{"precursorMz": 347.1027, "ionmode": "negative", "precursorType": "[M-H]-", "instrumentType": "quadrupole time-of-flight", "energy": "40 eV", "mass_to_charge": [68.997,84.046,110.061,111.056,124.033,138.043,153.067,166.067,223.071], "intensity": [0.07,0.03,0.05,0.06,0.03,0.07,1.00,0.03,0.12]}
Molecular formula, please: C15H16F4N2O3. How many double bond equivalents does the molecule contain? 7. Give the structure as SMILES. CC(C)(NC(=O)C(F)(F)F)C(=O)N1CCOc2cccc(F)c2C1.
